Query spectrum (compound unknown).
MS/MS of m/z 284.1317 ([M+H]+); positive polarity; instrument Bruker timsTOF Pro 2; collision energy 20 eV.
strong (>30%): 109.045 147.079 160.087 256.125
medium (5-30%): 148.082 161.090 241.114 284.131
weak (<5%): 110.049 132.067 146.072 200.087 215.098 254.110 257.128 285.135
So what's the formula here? C15H14FN5. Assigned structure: Cc1nnnn1-c1cccc(NCc2ccccc2F)c1. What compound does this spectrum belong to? N-[(2-fluorophenyl)methyl]-3-(5-methyl-1H-1,2,3,4-tetrazol-1-yl)aniline.
